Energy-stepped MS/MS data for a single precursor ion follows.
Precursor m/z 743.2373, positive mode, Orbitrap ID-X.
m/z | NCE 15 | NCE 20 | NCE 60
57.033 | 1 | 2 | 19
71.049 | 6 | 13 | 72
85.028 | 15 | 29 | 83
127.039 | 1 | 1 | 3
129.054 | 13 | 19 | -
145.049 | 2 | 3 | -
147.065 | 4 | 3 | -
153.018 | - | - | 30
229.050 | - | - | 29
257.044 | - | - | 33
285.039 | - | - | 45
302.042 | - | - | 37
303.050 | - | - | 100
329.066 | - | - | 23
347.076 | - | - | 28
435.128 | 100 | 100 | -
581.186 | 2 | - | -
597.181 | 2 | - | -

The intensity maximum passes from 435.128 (C21H23O10+) at low energy to 303.050 (C15H11O7+) at high energy.
ADDUCT	[M+H]+
FRAGMENTS	435.128 C21H23O10+; 347.076 C17H15O8+; 303.050 C15H11O7+; 302.042 C15H10O7+; 153.018 C7H5O4+; 129.054 C6H9O3+; 85.028 C4H5O2+; 71.049 C4H7O+
FORMULA	C33H42O19
CLASS	Phenylpropanoids and polyketides > Flavonoids > Flavonoid glycosides
SMILES	CC1OC(OCC2OC(Oc3c(-c4ccc(OCCO)c(OCCO)c4)oc4cc(OCCO)cc(O)c4c3=O)C(O)C(O)C2O)C(O)C(O)C1O
NAME	Troxerutin
